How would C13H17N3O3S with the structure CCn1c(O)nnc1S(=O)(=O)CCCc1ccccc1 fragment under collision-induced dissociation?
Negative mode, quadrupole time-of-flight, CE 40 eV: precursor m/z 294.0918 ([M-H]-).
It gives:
intense, >30%: [63.9627, 183.0486]
moderate, 5-30%: [64.9706]
CCS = 168.4
